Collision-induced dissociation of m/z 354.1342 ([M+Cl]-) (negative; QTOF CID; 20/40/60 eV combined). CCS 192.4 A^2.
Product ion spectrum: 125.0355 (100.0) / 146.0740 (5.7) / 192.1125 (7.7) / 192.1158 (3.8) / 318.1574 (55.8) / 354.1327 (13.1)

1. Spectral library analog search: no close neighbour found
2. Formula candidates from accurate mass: C15H21N5O3 (+1.1 ppm), C10H22ClN9O (+3.8 ppm), C14H25NO7 (+5.3 ppm), C15H26FNO3S (+9.6 ppm); 20 CHNOPSFCl formulas within 10 ppm
3. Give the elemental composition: C15H21N5O3
4. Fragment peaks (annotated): 318.1574 C15H20N5O3-, 192.1125 C10H14N3O-, 125.0355 C5H5N2O2-
5. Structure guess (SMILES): Cc1nc(N2CCOCC2)ccc1NC(=O)NC1(C(N)=O)CC1
